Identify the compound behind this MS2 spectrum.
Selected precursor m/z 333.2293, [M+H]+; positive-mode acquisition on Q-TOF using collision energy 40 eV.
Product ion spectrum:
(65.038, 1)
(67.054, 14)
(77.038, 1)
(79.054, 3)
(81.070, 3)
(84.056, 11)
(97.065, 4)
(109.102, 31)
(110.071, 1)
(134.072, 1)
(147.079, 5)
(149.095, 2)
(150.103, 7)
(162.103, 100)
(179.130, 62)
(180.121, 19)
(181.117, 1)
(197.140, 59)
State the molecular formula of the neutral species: C18H28N4O2. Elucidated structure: Cn1cnnc1C1CC(O)C(CNC(=O)C2CCC3(CC2)CC3)C1.
